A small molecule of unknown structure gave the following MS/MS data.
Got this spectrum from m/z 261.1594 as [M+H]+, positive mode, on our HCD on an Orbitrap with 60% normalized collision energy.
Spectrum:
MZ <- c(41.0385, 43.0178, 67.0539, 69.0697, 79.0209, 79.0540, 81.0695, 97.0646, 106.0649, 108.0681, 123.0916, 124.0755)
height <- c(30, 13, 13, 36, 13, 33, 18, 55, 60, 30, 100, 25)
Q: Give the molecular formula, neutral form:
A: C15H20N2O2
Q: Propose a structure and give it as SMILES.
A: CC(=O)Nc1cccc(NC(=O)C2CC2(C)C)c1C
